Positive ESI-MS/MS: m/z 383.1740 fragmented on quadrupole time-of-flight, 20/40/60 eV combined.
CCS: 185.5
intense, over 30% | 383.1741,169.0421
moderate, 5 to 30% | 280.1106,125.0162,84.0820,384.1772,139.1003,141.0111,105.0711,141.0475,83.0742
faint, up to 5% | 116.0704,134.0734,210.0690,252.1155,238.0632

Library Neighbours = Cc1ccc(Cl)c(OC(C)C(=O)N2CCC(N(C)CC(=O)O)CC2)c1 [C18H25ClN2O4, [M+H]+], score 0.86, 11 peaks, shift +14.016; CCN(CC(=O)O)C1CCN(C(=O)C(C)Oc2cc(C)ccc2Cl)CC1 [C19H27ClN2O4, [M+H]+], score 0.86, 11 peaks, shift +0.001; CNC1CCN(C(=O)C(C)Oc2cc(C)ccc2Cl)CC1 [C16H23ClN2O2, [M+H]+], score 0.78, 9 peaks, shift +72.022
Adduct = [M+H]+
Neutral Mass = 382.1659
Candidate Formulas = C19H27ClN2O4 (+2.1 ppm), C12H26N6O6S (+8.6 ppm), C19H24F2N2O4 (-9.7 ppm); 89 CHNOPSFCl formulas within 10 ppm
Formula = C19H27ClN2O4
Fragments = 280.1106 C15H19ClNO2+; 169.0421 C9H10ClO+; 141.0475 C8H10Cl+; 141.0111 C7H6ClO+; 139.1003 C8H13NO+; 125.0162 C7H6Cl+; 105.0711 C8H9+; 84.0820 C5H10N+
Smiles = CCN(CC(=O)O)C1CCN(C(=O)C(C)Oc2ccc(Cl)cc2C)CC1
